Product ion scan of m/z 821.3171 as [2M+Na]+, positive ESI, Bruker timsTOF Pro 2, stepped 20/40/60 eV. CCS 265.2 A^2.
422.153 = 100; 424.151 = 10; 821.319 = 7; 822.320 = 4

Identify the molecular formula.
C18H26FN3O4S
